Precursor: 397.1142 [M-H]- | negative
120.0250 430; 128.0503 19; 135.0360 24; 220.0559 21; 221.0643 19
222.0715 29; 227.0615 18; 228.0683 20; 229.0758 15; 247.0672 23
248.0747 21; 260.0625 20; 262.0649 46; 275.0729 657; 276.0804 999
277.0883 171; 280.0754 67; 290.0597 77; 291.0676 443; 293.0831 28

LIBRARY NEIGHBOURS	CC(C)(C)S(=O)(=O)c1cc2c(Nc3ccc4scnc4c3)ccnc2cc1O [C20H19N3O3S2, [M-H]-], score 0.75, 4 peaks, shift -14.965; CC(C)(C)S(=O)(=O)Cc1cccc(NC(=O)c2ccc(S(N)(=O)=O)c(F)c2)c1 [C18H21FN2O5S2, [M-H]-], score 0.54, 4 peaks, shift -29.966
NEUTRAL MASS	398.1213
FORMULA	C20H19FN4O2S
CLASS	Aminoquinolines and derivatives
GROUPS	sulfone, benzene ring, pyridine, pyrazole, aryl fluoride
SMILES	CC(C)(C)S(=O)(=O)c1ccc2nccc(Nc3n[nH]c4ccc(F)cc34)c2c1
INSTRUMENT	Orbitrap ID-X
COLLISION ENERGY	60% (normalized)
